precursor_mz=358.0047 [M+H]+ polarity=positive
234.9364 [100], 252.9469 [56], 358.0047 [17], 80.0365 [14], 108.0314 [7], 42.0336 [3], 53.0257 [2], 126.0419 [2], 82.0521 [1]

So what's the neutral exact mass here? 356.9974. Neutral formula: C12H12IN3O2. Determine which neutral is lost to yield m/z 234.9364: C7H9NO. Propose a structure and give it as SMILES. COc1cccc(NC(=O)c2nn(C)cc2I)c1. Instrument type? Orbitrap ID-X. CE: merged NCE 20/30/60.
